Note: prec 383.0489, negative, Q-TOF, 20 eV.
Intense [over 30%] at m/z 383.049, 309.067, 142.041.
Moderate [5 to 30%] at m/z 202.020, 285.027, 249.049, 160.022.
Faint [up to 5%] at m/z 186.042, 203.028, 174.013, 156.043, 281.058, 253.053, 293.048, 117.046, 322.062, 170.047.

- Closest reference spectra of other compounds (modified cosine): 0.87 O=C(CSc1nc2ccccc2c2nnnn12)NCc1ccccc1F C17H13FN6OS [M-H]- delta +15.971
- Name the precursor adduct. [M-H]-
- Monoisotopic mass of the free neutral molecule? 384.0560
- Candidate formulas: C14H16N4O5S2 (-0.1 ppm), C17H13ClN6OS (+0.4 ppm), C19H10F6O2 (-6.0 ppm), C9H22FN2O7PS2 (-7.4 ppm), C10H13F5N2O8 (-7.9 ppm); 210 CHNOPSFCl formulas within 10 ppm
- Molecular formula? C17H13ClN6OS
- RDBE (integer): 14
- 2D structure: O=C(CSc1nc2ccccc2c2nnnn12)NCc1ccccc1Cl
